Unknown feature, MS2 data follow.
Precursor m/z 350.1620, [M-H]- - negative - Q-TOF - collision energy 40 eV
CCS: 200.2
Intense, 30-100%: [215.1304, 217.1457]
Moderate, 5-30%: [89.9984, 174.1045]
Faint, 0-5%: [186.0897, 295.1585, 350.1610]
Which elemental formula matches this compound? C19H21N5O2. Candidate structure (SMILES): Cc1oc(C#N)cc1C(=O)N1CC(c2nc(C3CC3)n[nH]2)C(C2CC2)C1.
